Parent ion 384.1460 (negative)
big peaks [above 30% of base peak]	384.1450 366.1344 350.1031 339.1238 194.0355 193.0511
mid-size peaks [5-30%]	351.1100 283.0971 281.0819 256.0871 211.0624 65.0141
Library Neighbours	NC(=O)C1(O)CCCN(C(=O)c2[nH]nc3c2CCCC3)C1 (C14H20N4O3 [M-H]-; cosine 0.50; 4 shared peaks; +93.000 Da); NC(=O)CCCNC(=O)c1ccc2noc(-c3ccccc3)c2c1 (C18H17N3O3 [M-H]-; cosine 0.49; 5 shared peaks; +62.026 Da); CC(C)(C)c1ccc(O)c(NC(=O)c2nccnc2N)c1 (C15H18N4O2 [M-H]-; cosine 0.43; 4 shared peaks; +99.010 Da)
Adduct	[M-H]-
Neutral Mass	385.1539
Candidate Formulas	C22H19N5O2 (-1.6 ppm), C9H23F4N7O3S (+3.5 ppm), C12H28N5O5PS (-4.2 ppm), C19H20FN5O3 (-4.5 ppm); 44 CHNOPSFCl formulas within 5 ppm
Formula	C22H19N5O2
Precursor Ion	C22H18N5O2-
Fragments	366.1344 C22H16N5O-; 350.1031 C21H12N5O-; 339.1238 C21H15N4O-; 283.0971 C18H11N4-; 281.0819 C18H9N4-; 256.0871 C17H10N3-; 194.0355 C11H4N3O-; 193.0511 C11H5N4-
Smiles	Cc1ccc(C(=O)NC2CC2)cc1-n1ncc(C(=O)c2cccc(C#N)c2)c1N
Name	Acumapimod
Instrument	Orbitrap ID-X
Collision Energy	30% (normalized)
